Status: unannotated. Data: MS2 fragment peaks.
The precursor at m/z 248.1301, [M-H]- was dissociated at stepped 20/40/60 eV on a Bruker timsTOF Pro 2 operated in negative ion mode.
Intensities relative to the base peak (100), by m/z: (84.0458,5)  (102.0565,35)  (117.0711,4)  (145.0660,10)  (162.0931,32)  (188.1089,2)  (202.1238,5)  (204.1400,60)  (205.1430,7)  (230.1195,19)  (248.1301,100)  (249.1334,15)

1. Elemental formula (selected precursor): C14H18NO3-
2. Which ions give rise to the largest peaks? 230.1195 C14H16NO2-; 204.1400 C13H18NO-; 202.1238 C13H16NO-; 162.0931 C10H12NO-; 145.0660 C10H9O-; 117.0711 C9H9-; 102.0565 C4H8NO2-; 84.0458 C4H6NO-
3. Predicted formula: C14H19NO3
4. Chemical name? 4-(2-benzylpropanamido)butanoic acid
5. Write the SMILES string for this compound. CC(Cc1ccccc1)C(=O)NCCCC(=O)O
